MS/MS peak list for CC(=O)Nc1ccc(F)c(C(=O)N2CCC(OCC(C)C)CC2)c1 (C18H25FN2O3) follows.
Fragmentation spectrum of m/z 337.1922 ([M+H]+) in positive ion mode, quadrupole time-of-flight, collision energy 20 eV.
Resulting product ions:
# m/e  abundance  annotation
180.046  74  C9H7FNO2+
221.073  3  C11H10FN2O2+
263.120  100  C14H16FN2O2+
337.193  35  C18H26FN2O3+
